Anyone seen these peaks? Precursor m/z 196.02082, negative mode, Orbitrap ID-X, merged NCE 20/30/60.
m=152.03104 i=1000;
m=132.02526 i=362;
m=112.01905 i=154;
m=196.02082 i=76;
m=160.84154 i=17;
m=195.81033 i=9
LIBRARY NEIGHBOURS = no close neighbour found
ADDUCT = [M-H]-
NEUTRAL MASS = 197.0288
FORMULA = C9H5F2NO2
FRAGMENTS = 152.03104 C8H4F2N-, 132.02526 C8H3FN-, 112.01905 C8H2N-
GROUPS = carboxylic acid; benzene ring; indole; aryl fluoride
SMILES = O=C(O)c1cc2c(F)cc(F)cc2[nH]1
